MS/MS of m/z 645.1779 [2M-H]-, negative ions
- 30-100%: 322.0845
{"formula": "C16H18ClNO4", "fragments": "322.0845 C16H17ClNO4-", "instrument": "Bruker timsTOF Pro 2", "collision_energy": "20 eV", "ccs": "241.3"}
